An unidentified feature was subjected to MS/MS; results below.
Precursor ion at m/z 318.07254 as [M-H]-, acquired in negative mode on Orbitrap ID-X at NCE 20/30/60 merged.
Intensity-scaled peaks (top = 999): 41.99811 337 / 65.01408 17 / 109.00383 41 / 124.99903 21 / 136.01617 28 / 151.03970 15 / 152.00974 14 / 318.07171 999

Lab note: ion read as [M-H]-, so M = 318.07254 + 1.0073 = 319.0798 Da.
Even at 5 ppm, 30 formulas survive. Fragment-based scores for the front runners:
C9H14ClN7O4 +0.7 ppm, 100%
C12H15F2N3O3S -1.3 ppm, 100%
C7H16ClF2N7OS +1.4 ppm, 100%
C14H13N3O6 -1.9 ppm, 100%
Result: C14H13N3O6 (-1.9 ppm, RDBE 10). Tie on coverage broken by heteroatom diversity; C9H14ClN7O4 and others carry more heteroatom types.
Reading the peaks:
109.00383 C4HN2O2-, loss of C10H11NO4
41.99811 CNO-, loss of C13H12N2O5; cyanate
Spectrum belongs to S.pombe lumazine synthase-IN-1 (C14H13N3O6); structure given as c1([N+](=O)[O-])c(C=Cc2ccc(OC)c(OC)c2)[nH]c(=O)[nH]c1=O.
Because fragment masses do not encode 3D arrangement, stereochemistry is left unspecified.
